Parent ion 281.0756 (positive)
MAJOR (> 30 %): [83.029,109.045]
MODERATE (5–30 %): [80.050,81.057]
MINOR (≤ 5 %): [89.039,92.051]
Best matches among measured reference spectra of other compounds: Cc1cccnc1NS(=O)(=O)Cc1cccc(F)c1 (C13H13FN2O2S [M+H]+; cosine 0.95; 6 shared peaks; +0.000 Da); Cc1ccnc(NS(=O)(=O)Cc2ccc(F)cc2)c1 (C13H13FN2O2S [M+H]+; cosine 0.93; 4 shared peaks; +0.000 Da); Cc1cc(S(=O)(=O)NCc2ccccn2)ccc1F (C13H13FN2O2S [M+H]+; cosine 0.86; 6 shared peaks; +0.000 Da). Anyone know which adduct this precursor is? [M+H]+. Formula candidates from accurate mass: C13H13FN2O2S (+0.5 ppm), C12H15ClF2O3 (+1.9 ppm), C8H9ClN10 (-6.1 ppm); 41 CHNOPSFCl formulas within 10 ppm. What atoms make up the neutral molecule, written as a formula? C13H13FN2O2S. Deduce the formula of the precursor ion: C13H14FN2O2S+. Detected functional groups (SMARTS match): sulfonamide; benzene ring; pyridine; aryl fluoride. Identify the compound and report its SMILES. Cc1cccc(NS(=O)(=O)Cc2cccc(F)c2)n1. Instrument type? Bruker timsTOF Pro 2. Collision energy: 60 eV. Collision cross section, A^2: 152.3.
